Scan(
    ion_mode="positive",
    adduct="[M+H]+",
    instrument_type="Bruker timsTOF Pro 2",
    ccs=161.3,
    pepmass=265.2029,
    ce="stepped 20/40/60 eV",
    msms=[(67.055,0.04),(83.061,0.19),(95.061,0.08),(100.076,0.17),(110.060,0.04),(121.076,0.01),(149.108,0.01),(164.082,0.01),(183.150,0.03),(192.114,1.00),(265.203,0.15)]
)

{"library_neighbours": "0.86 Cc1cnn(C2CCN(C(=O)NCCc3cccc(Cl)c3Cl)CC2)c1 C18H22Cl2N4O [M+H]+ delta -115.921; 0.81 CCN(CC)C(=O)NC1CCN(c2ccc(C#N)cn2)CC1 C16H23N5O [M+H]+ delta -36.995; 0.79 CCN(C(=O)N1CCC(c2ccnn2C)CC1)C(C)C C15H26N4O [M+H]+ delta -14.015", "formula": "C14H24N4O", "fragments": "192.114 C10H14N3O+, 183.150 C10H19N2O+, 110.060 C6H8NO+, 100.076 C5H10NO+, 95.061 C5H7N2+, 83.061 C4H7N2+, 67.055 C5H7+", "smiles": "Cc1cnn(C2CCN(C(=O)N(C)C(C)C)CC2)c1"}
